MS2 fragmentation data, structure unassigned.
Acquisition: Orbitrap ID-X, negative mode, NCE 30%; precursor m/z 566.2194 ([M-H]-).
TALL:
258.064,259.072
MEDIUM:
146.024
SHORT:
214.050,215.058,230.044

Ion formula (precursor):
C32H29FN5O4-
Give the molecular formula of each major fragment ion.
259.072 C13H11N2O4-, 214.050 C12H8NO3-, 146.024 C8H4NO2-
What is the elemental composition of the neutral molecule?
C32H30FN5O4
Unsaturation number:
20
Structural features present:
lactam; imide; tertiary amine; aniline nitrogen; nitrile; benzene ring; piperazine
Tentative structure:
N#Cc1ccc(N2CCN(Cc3ccc(COc4cccc5c4CN(C4CCC(=O)NC4=O)C5=O)cc3)CC2)c(F)c1
What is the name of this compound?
Mezigdomide
